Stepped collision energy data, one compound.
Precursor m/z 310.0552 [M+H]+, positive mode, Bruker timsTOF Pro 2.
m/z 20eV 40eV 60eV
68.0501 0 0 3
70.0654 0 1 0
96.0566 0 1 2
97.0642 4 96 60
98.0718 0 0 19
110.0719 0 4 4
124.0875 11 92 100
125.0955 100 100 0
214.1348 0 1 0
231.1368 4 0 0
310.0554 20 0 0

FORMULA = C13H16BrN3O
SMILES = CCn1c(C)nnc1COc1ccc(Br)cc1C
